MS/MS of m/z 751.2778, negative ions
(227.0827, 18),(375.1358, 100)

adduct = [2M-H]-
neutral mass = 376.1423
formula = C22H20N2O4
fragments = 375.1358 C22H19N2O4-, 227.0827 C13H11N2O2-
rdbe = 14
groups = carboxylic acid, amide, methoxy, benzene ring, pyridine
smiles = COc1ccc(-c2cncc(C(=O)NCC(C(=O)O)c3ccccc3)c2)cc1
instrument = Bruker timsTOF Pro 2
collision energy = 20 eV
ccs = 259.4
